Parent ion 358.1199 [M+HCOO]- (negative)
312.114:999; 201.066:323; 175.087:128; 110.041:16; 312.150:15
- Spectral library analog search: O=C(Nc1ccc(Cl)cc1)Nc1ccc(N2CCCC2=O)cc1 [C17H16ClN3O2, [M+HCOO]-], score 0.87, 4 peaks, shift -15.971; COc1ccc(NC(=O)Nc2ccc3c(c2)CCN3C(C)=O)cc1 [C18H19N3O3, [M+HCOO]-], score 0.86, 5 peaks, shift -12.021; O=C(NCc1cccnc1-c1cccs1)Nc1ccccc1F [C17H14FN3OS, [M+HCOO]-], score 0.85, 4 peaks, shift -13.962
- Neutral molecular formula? C17H16FN3O2
- Parent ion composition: C18H17FN3O4-
- Losses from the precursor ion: CH2O2 (formic acid from the adduct) to 312.114
- SMILES: CCN1C(=O)Cc2cc(NC(=O)Nc3ccc(F)cc3)ccc21
- Which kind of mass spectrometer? Orbitrap ID-X
- CE: 15% (normalized)
